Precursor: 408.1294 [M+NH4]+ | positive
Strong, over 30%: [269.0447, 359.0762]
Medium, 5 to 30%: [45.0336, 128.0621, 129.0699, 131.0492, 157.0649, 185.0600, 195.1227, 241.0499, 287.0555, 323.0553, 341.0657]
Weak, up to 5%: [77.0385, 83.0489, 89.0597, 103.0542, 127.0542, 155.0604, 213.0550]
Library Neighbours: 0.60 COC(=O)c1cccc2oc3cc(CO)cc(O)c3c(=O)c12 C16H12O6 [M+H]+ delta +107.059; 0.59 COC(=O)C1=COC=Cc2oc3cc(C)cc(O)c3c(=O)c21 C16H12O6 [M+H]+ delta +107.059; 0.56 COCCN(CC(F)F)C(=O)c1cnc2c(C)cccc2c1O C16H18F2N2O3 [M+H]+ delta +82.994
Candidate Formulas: C19H18O9 (+1.3 ppm), C20H20ClFN2OS (-3.4 ppm), C13H19F5N4S2 (-4.0 ppm); 93 CHNOPSFCl formulas within 5 ppm
Formula: C19H18O9
Diagnostic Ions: 77.0385 = phenyl
Rdbe: 11
Class: Phenylpropanoids and polyketides / Depsides and depsidones
Groups: carboxylic acid, lactone, phenol, alcohol, methoxy, benzene ring
Smiles: c12c(COC)c(O)c(C(=O)O)c(C)c1Oc1c(CO)c(O)cc(C)c1C(=O)O2
Instrument: Orbitrap ID-X, MSn scans merged into one pseudo-MS2
Collision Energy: merged NCE 15/20/40/60
